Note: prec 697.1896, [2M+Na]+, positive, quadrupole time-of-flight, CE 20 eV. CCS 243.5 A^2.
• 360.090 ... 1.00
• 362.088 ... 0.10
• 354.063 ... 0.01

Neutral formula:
C17H15N5OS
